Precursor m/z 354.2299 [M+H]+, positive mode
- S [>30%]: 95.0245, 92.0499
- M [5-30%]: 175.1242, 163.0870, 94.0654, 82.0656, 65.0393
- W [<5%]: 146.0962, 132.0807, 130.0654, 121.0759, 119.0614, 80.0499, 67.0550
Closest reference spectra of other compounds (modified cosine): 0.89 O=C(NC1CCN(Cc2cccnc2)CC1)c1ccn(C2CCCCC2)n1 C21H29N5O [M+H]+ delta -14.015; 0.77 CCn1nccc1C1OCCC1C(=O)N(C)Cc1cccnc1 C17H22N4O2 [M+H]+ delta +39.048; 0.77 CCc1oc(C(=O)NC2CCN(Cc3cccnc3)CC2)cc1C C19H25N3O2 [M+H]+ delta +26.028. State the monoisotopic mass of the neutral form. 353.2216. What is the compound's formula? C20H27N5O. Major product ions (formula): 163.0870 C9H11N2O+; 95.0245 C4H3N2O+; 94.0654 C6H8N+; 92.0499 C6H6N+; 82.0656 C5H8N+. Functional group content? amide, tertiary amine, pyridine, piperidine, pyrazole. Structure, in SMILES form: O=C(NC1CCN(Cc2cccnc2)CC1)c1ccn(C2CCCC2)n1. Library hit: 1-cyclopentyl-N-{1-[(pyridin-3-yl)methyl]piperidin-4-yl}-1H-pyrazole-3-carboxamide. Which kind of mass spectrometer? Bruker timsTOF Pro 2. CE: 60 eV. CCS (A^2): 194.4.
